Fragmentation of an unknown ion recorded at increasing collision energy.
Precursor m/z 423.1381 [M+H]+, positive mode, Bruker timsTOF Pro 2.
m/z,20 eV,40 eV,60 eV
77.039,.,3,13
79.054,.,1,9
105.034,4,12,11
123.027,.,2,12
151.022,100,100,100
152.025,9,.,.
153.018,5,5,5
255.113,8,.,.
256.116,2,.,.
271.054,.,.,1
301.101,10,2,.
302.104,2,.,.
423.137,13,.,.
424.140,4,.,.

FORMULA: C23H22N2O4S
SMILES: COc1cc(NC(=O)c2cc3c(s2)CCC3)c(OC)cc1NC(=O)c1ccccc1
